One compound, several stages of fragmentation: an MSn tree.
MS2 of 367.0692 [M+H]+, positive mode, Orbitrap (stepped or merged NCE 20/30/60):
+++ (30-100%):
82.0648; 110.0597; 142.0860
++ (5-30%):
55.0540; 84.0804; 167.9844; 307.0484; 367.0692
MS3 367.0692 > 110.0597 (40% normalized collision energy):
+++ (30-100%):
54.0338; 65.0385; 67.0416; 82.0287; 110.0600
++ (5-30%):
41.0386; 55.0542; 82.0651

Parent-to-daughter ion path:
C16H16ClN2O6+ -(C10H8ClNO5)-> C6H8NO+
FORMULA: C16H15ClN2O6
SMILES: C1(C(=O)OC)CCN2C(=O)N(c3cc4c(cc3Cl)OCO4)C(=O)C2C1
